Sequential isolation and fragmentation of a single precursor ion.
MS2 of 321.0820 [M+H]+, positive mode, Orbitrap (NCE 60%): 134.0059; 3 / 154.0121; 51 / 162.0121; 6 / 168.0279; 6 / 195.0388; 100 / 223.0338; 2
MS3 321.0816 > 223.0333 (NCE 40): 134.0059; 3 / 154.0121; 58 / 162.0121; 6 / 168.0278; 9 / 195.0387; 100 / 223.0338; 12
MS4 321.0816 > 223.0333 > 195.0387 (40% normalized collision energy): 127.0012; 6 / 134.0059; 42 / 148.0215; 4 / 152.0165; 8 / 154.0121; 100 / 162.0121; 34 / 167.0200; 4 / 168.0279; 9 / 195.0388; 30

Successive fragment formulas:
C14H14FN4O2S+ -(C4H6N2O)-> C10H8FN2OS+ -(CO)-> C9H8FN2S+
{"formula": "C14H13FN4O2S", "smiles": "Cc1cc(NC(=O)CN(C)c2nc3c(F)cccc3s2)no1"}
